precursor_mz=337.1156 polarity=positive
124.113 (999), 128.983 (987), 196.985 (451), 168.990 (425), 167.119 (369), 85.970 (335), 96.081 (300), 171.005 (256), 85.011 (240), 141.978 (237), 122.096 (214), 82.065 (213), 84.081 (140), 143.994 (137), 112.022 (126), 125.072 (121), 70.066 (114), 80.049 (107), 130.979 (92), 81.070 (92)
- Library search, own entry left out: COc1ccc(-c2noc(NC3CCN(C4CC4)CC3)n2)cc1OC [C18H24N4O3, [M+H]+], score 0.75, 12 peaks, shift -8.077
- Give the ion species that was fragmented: [M+H]+
- What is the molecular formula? C15H20N4OS2
- Elemental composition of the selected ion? C15H21N4OS2+
- Substructure-indicative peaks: 84.081 = tetrahydropyridinium (piperidine type)
- Which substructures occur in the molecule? tertiary amine, urea, piperidine, thiophene, thiazole
- Predicted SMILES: Cc1cc2sc(NC(=O)NC3CCN(C4CC4)CC3)nc2s1
- Any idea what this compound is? 1-(1-cyclopropylpiperidin-4-yl)-3-{5-methylthieno[2,3-d][1,3]thiazol-2-yl}urea
- Instrument: Bruker timsTOF Pro 2
- Which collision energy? 60 eV
- Collision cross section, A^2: 183.3
